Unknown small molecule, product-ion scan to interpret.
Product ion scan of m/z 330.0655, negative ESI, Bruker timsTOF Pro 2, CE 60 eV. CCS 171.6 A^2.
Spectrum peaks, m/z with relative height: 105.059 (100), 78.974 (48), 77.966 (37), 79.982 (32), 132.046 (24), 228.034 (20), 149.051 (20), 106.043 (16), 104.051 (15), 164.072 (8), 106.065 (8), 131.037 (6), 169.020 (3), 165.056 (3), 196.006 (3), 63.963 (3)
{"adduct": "[M-H]-", "formula": "C13H17NO7S", "smiles": "COC(=O)c1cccc(S(=O)(=O)NCC(C)(O)C(=O)O)c1C"}
